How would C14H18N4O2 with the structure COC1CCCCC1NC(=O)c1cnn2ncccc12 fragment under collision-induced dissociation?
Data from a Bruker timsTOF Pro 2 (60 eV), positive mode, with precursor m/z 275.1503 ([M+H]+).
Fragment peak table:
m/z 90.0346 11 C6H4N+; 91.0298 4; 118.0407 8 C6H4N3+; 146.0357 100 C7H4N3O+.
